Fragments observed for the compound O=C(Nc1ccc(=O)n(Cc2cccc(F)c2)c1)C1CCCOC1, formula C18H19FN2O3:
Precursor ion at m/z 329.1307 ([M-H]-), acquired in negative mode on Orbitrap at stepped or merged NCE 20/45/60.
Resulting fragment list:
  Peak m/z  INTENSITY      label
  107.0254          3   C5H3N2O-
  108.0329          6   C5H4N2O-
  135.0199        100  C6H3N2O2-
  220.0849         19 C11H12N2O3-
  329.1308         83 C18H18FN2O3-
